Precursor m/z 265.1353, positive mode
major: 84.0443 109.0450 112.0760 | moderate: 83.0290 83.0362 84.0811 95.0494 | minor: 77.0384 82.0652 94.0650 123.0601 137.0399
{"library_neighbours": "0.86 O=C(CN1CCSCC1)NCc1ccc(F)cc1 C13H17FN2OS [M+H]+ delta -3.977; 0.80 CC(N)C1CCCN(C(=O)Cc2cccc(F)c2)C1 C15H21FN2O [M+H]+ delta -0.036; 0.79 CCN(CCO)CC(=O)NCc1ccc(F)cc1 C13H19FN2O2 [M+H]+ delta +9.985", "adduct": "[M+H]+", "neutral_mass": "264.1274", "formula": "C14H17FN2O2", "smiles": "CCN1CC(NC(=O)c2ccc(C)c(F)c2)CC1=O", "name": "N-(1-ethyl-5-oxopyrrolidin-3-yl)-3-fluoro-4-methylbenzamide", "instrument": "Bruker timsTOF Pro 2", "collision_energy": "60 eV", "ccs": "162.6"}
